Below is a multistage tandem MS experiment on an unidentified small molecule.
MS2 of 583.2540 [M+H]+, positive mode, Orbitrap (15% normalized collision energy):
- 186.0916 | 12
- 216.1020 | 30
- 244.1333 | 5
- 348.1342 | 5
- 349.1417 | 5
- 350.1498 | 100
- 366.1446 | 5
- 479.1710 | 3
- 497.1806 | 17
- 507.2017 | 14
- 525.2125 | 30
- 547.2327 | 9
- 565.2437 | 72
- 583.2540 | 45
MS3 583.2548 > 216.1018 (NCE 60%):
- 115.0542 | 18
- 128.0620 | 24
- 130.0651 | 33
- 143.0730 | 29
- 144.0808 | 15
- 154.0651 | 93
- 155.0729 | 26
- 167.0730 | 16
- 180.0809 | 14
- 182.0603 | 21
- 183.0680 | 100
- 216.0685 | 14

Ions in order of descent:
C33H35N4O6+ -(C20H21N3O4)-> C13H14NO2+
formula: C33H34N4O6
class: Pyrroloindoles
smiles: COC1C2(O)C(=O)N3C=CC(C)(C)c4[nH]c5ccccc5c4C=C3C(=O)N2C23C(CO)C(C)(C)N2c2ccccc2C13O
name: Okaramine D
